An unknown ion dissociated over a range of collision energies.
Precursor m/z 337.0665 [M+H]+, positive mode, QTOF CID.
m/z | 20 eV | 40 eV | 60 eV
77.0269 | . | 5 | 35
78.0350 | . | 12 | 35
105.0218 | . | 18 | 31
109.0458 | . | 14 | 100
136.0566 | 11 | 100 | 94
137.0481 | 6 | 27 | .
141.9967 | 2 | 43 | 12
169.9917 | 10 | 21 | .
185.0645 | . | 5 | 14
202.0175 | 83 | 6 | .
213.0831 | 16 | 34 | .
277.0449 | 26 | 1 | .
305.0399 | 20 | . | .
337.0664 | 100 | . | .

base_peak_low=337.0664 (C15H14FN2O4S+); base_peak_high=109.0458 (C7H6F+)
FRAGMENTS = 305.0399 C14H10FN2O3S+; 277.0449 C13H10FN2O2S+; 202.0175 C7H8NO4S+; 136.0566 C8H7FN+; 109.0458 C7H6F+
FORMULA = C15H13FN2O4S
SMILES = COC(=O)c1ccc(S(=O)(=O)N2CCc3c(F)cccc32)cn1
NAME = methyl 5-[(4-fluoro-2,3-dihydro-1H-indol-1-yl)sulfonyl]pyridine-2-carboxylate
